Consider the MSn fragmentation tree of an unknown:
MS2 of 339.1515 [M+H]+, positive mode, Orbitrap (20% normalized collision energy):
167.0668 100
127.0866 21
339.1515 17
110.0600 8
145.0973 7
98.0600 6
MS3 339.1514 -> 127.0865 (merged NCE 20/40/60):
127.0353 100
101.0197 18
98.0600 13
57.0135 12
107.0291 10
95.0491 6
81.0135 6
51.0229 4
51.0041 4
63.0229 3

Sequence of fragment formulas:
C17H21F2N2O3+ -(C11H10F2O2)-> C6H11N2O+
1. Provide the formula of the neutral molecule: C17H20F2N2O3
2. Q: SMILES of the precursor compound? NC(=O)C1(O)CCN(C(=O)C2(c3ccc(F)cc3F)CCC2)CC1
